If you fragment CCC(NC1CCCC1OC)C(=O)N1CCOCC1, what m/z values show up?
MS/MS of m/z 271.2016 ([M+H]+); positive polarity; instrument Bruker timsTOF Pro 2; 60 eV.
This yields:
{"peaks": [[65.0388, 113], [67.0543, 999], [68.0492, 68], [69.0705, 47], [70.0659, 62], [79.0536, 93], [80.0494, 55], [82.0652, 62], [83.0730, 55], [84.0806, 41], [88.0755, 43], [91.0549, 39], [96.0796, 32], [99.0807, 224], [108.0818, 38], [124.1129, 816], [156.1391, 42]]}
Ion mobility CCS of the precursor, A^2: 165.1
